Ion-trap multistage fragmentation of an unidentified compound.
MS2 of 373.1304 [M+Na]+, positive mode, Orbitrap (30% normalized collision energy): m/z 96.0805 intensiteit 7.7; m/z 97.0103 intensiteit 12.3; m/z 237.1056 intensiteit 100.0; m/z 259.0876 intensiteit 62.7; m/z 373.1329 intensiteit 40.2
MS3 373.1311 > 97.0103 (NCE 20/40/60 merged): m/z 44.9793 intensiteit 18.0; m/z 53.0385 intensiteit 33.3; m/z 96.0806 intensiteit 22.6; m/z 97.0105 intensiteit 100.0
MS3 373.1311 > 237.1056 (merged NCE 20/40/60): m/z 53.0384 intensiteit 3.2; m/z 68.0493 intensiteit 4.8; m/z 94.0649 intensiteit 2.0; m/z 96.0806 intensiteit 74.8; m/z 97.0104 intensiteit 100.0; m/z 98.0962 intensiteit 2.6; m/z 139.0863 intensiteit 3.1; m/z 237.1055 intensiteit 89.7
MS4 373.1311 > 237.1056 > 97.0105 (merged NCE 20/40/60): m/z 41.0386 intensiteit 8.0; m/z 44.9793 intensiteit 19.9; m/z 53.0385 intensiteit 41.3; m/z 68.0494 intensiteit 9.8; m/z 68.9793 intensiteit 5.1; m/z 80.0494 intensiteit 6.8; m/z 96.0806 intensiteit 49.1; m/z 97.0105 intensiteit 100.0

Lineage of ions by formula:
C16H22N4NaO3S+ -(C11H17N4NaO3)-> C5H5S+
C16H22N4NaO3S+ -(C4H5N2NaO2)-> C12H17N2OS+ -(C7H12N2O)-> C5H5S+
1. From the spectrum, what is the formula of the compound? C16H22N4O3S
2. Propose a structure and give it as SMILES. COCc1noc(C2CCCCN2CC(=O)NCc2cccs2)n1
